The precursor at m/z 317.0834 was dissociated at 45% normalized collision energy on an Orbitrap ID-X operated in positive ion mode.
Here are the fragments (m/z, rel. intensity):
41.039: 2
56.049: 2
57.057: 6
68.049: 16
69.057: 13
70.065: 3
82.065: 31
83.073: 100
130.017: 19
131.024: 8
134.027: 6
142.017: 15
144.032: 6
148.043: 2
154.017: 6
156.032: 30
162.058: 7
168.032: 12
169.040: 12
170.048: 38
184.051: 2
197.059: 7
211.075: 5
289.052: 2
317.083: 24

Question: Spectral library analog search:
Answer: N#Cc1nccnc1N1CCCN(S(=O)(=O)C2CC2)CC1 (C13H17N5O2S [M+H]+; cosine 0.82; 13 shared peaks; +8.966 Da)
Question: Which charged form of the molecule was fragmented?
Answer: [M+H]+
Question: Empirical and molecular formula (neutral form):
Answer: C12H17ClN4O2S
Question: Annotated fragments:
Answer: 170.048 C7H9ClN3+, 83.073 C5H9N+, 82.065 C5H8N+
Question: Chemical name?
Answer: 1-(5-chloropyrimidin-2-yl)-4-(cyclopropanesulfonyl)-1,4-diazepane
Question: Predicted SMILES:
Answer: O=S(=O)(C1CC1)N1CCCN(c2ncc(Cl)cn2)CC1
